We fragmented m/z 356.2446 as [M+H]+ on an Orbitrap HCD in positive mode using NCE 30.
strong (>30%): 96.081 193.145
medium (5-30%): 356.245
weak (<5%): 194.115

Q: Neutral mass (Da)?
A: 355.2372
Q: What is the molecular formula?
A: C20H29N5O
Q: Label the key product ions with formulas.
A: 193.145 C10H17N4+; 96.081 C6H10N+
Q: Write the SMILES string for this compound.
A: CCn1cnnc1C1CCN(CC(=O)N(c2ccccc2)C(C)C)CC1
